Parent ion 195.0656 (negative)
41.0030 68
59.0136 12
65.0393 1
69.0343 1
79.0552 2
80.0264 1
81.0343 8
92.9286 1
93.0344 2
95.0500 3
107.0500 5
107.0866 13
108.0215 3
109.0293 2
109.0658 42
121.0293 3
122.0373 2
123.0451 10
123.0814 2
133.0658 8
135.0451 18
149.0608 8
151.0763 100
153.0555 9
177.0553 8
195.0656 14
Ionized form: [M-H]-. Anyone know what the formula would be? C10H12O4. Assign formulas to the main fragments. 151.0763 C9H11O2-; 109.0658 C7H9O-; 41.0030 C2HO-. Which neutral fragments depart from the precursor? CO2 (carbon dioxide) to 151.0763. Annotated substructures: carboxylic acid. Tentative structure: O=C(O)CCCc1ccc(=O)oc1C. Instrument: Orbitrap ID-X. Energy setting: stepped or merged NCE 20/30/60.
